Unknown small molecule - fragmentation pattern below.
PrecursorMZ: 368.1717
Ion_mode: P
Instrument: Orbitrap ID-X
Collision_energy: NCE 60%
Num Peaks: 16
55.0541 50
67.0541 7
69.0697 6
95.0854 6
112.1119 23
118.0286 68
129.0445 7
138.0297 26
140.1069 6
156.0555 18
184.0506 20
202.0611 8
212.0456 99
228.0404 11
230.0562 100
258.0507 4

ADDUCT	[M+H]+
NEUTRAL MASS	367.1644
PRECURSOR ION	C19H22N5O3+
FRAGMENTS	212.0456 C11H6N3O2+, 184.0506 C10H6N3O+, 156.0555 C9H6N3+, 140.1069 C8H14NO+, 112.1119 C7H14N+, 69.0697 C5H9+, 67.0541 C5H7+, 55.0541 C4H7+
FORMULA	C19H21N5O3
RDBE	12
GROUPS	amide; furan; imidazole; pyrimidine
SMILES	C1CCCC(C)N(C(=O)c2cc(-c3ccco3)n3cnc(C(N)=O)c3n2)C1
